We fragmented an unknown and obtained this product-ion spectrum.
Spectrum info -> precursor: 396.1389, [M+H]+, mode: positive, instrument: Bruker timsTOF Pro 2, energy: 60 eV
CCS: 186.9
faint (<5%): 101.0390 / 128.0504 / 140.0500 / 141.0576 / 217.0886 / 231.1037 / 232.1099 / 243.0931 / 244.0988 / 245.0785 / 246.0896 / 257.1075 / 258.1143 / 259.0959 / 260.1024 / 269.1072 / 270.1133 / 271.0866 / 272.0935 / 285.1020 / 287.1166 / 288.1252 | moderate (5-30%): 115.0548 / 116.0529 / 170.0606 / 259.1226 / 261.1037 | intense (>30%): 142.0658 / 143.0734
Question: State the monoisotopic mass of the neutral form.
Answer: 395.1304
Question: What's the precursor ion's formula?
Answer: C21H22N3O3S+
Question: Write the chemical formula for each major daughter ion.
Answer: 261.1037 C17H13N2O+, 259.1226 C18H15N2+, 170.0606 C11H8NO+, 143.0734 C10H9N+, 142.0658 C10H8N+
Question: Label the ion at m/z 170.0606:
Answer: C11H8NO+
Question: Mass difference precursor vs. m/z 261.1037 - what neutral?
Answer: C4H9NO2S
Question: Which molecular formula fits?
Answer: C21H21N3O3S
Question: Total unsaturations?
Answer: 13
Question: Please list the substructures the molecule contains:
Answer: amide; sulfonamide; benzene ring; pyridine
Question: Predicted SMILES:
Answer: Cc1cc(C(=O)N2CCc3ccc(S(=O)(=O)N(C)C)cc32)c2ccccc2n1
Question: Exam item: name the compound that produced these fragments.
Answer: N,N-dimethyl-1-(2-methylquinoline-4-carbonyl)-2,3-dihydro-1H-indole-6-sulfonamide
